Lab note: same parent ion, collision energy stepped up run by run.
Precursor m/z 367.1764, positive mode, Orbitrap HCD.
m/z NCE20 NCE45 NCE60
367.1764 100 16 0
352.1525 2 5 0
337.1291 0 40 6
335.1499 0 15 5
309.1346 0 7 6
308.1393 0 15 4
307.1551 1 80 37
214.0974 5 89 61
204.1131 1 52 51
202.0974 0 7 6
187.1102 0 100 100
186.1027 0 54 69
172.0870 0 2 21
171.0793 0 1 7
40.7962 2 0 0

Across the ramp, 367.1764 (C20H23N4O3+) is the base peak at the low end and 187.1102 (C11H13N3+) at the high end.
1. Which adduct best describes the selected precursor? [M+H]+
2. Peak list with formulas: 337.1291 C18H17N4O3+, 335.1499 C19H19N4O2+, 307.1551 C18H19N4O+, 214.0974 C12H12N3O+, 187.1102 C11H13N3+, 186.1027 C11H12N3+, 172.0870 C10H10N3+
3. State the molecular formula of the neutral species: C20H22N4O3
4. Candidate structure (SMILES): COc1ccc(OC)c(NC(=O)c2c3c(nc4c2c(C)nn4C)CCC3)c1
